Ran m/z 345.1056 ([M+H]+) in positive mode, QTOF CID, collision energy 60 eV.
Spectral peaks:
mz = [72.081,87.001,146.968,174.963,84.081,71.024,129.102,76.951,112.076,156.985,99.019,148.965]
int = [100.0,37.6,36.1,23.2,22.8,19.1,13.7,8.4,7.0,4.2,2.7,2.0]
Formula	C13H20N4O3S2
Rdbe	6
Groups	amide, thioether, pyrrolidine
Smiles	CC(C)Oc1nnc(SCC(=O)NCC(=O)N2CCCC2)s1
